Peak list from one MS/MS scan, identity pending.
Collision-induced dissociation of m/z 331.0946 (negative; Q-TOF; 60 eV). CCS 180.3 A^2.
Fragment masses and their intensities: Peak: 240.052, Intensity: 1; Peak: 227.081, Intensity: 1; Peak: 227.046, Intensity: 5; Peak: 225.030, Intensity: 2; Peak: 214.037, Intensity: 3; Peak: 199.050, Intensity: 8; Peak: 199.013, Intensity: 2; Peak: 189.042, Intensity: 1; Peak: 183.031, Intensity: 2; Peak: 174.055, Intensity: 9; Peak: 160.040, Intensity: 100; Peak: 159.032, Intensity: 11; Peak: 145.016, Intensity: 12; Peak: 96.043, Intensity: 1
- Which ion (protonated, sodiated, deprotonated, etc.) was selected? [M-H]-
- Which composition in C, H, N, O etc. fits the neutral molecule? C16H16N2O6
- Enter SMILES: CN1C(=O)c2ccc(C(=O)N3CCOC(CC(=O)O)C3)cc2C1=O
